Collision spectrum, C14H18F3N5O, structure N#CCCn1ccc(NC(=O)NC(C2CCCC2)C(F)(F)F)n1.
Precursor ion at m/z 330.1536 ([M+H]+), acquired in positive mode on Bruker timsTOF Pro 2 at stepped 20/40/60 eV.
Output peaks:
s [over 30%]: m/z 110.036, 163.062, 168.100, 330.154
m [5 to 30%]: m/z 84.056, 109.046, 111.061, 131.068
CCS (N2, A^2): 178.8
